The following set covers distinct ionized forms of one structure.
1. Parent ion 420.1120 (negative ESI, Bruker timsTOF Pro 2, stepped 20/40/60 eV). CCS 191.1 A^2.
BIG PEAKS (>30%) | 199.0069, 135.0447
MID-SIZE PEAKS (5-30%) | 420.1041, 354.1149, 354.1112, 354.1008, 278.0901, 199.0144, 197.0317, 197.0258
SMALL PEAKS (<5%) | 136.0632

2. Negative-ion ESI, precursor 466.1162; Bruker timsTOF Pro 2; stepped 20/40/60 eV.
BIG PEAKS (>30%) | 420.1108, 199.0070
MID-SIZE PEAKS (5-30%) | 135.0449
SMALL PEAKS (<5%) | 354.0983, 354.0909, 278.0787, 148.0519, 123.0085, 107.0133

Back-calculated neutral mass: 421.1193 from 420.1120 as [M-H]-, 421.1180 from 466.1162 as [M+HCOO]-.
Q: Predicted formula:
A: C20H23NO7S
Q: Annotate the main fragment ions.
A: from the [M+HCOO]- precursor, 420.1108 C20H22NO7S-, 199.0070 C8H7O4S-, 135.0449 C8H7O2-
Q: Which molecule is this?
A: 3-(2,3-dihydro-1,4-benzodioxine-6-sulfonyl)-N-[(2,5-dimethoxyphenyl)methyl]propanamide
Q: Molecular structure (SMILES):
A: c1cc(OC)c(CNC(=O)CCS(=O)(=O)c2ccc3c(c2)OCCO3)cc1OC
